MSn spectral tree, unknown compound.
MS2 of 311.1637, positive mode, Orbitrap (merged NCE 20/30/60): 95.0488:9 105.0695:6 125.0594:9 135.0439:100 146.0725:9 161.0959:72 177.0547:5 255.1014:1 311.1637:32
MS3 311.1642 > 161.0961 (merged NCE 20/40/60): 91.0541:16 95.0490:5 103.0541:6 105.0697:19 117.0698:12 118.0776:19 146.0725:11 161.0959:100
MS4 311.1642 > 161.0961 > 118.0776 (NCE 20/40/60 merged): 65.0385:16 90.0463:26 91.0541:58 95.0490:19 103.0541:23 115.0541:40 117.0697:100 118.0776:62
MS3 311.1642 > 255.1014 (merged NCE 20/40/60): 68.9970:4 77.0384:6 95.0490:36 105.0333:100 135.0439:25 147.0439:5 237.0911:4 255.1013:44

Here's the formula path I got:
C20H23O3+ -(C9H10O2)-> C11H13O+ -(C2H3O)-> C9H10+
C20H23O3+ -(C4H8)-> C16H15O3+
{"adduct": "[M+H]+", "formula": "C20H22O3", "smiles": "COc1ccc(C(=O)CC(=O)c2ccc(C(C)(C)C)cc2)cc1", "name": "Avobenzone"}
